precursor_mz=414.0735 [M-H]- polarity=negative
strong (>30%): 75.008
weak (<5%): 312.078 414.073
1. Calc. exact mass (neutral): 415.0823
2. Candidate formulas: C12H11F2N9O6 (+1.8 ppm), C10H16F3N9O2S2 (-3.1 ppm), C20H18NO7P (-3.2 ppm), C21H18ClNO6 (-3.6 ppm); 117 CHNOPSFCl formulas within 5 ppm
3. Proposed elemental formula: C21H18ClNO6
4. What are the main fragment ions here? 75.008 C2H3O3-
5. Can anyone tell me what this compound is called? acemetacin
6. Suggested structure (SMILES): COc1ccc2c(c1)c(CC(=O)OCC(=O)O)c(C)n2C(=O)c1ccc(Cl)cc1
7. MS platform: Orbitrap ID-X
8. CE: NCE 15%
